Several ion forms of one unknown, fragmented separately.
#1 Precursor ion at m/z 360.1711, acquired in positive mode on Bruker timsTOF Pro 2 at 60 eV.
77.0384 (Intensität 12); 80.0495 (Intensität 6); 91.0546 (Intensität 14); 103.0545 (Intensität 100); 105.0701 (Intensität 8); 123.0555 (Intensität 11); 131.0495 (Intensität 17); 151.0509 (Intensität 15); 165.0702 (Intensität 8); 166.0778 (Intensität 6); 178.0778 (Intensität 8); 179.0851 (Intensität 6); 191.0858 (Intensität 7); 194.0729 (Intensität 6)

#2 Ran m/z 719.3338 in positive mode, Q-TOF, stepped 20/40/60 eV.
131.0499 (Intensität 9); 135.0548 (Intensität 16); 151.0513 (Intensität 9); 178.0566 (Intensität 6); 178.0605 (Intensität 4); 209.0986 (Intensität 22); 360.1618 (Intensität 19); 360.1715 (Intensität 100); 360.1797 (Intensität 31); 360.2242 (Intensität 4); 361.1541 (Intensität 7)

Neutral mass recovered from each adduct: 359.1638 from 360.1711 as [M+H]+, 359.1633 from 719.3338 as [2M+H]+.
Q: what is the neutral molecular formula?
C22H21N3O2
For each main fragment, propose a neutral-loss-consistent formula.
from the [2M+H]+ precursor, 360.1715 C22H22N3O2+; 178.0605 C8H8N3O2+; 135.0548 C7H7N2O+; 131.0499 C9H7O+
Top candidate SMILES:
O=C(c1ccccc1CCc1ccccc1)N1CCc2nc[nH]c(=O)c2C1
